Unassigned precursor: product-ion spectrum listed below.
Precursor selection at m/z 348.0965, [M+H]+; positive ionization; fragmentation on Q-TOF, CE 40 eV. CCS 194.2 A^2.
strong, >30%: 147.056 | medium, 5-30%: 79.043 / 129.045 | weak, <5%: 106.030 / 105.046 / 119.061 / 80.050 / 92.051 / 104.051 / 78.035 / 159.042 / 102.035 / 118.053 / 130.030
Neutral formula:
C17H12F3N3O2
Q: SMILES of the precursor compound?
O=C(NCc1cccc(C(F)(F)F)c1)c1cc(-c2cccnc2)on1
Name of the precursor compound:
5-(pyridin-3-yl)-N-{[3-(trifluoromethyl)phenyl]methyl}-1,2-oxazole-3-carboxamide
